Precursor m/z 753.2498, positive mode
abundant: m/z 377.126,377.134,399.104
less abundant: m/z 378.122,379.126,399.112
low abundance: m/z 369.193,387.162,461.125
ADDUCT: [2M+H]+
FORMULA: C17H20N4O4S
PRECURSOR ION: C34H41N8O8S2+
INSTRUMENT: Bruker timsTOF Pro 2
COLLISION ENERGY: 20 eV
